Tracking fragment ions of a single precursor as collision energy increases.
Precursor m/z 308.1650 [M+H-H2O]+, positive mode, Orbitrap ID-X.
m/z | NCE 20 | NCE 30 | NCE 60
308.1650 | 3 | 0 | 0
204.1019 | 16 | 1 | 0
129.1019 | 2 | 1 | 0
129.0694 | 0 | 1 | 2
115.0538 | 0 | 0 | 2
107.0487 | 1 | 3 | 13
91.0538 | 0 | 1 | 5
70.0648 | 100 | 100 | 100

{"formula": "C20H23NO3", "smiles": "c1cccc(C(O)CC2CCCN2C(=O)Cc2ccc(O)cc2)c1"}
